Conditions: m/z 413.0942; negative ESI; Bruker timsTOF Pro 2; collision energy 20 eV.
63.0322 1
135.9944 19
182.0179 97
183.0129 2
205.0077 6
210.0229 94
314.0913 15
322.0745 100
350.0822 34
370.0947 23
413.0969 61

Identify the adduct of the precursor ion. [M-H]-
Give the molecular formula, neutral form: C19H16ClFN6O2
What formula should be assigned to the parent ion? C19H15ClFN6O2-
Propose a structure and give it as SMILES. Cc1c(C(=O)Nc2ccc3c(c2)N(C(N)=O)CC3)nnn1-c1ccc(Cl)cc1F
Identify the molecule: 6-[1-(4-chloro-2-fluorophenyl)-5-methyl-1H-1,2,3-triazole-4-amido]-2,3-dihydro-1H-indole-1-carboxamide
